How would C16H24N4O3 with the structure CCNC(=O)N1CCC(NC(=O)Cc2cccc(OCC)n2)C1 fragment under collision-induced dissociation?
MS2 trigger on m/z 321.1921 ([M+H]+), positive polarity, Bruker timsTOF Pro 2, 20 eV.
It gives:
164.071, 100.0% <C9H10NO2+>; 158.129, 65.7% <C7H16N3O+>; 276.135, 47.9% <C14H18N3O3+>; 321.193, 37.0% <C16H25N4O3+>; 250.156, 20.4% <C13H20N3O2+>; 87.092, 5.5% <C4H11N2+>; 113.072, 4.7% <C5H9N2O+>; 232.145, 4.2% <C13H18N3O+>; 136.040, 2.8% <C7H6NO2+>; 204.113, 2.3% <C11H14N3O+>; 163.087, 2.3% <C9H11N2O+>
Collision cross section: 176.2
